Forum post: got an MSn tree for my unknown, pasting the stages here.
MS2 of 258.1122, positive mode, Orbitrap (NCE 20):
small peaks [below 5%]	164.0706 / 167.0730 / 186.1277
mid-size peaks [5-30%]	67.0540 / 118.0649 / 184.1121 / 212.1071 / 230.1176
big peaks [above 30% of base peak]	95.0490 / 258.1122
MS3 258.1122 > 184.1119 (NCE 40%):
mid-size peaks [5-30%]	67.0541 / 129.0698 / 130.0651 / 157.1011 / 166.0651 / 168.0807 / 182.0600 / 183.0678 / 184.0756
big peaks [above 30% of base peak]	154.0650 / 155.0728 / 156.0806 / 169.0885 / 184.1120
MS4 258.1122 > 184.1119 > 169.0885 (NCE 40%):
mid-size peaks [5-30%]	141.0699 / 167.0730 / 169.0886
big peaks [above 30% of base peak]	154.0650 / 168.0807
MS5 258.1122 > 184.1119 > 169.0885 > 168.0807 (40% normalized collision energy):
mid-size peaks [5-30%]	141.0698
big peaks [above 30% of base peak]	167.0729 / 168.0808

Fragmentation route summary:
C15H16NO3+ -(C2H2O3)-> C13H14N+ -(CH3)-> C12H11N+ -(H)-> C12H10N+
adduct: [M+H]+
formula: C15H15NO3
smiles: O=C(O)C1CN(C(=O)C2CC23CC3)c2ccccc21
